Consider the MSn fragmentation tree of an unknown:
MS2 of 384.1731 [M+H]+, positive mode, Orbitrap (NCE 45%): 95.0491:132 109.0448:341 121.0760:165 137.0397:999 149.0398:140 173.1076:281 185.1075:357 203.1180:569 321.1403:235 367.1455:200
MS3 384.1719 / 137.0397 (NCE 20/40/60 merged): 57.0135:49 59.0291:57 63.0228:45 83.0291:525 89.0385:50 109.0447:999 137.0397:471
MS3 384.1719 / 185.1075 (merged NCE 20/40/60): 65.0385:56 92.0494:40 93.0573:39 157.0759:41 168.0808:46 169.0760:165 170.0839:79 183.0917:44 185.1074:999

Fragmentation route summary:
C21H23FN3O3+, minus C13H17N3O2 gives C8H6FO+
C21H23FN3O3+, minus C9H10FNO3 gives C12H13N2+
1. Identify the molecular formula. C21H22FN3O3
2. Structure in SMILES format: NC(=O)C1CCN(c2ccccc2NC(=O)C2Cc3cc(F)ccc3O2)CC1
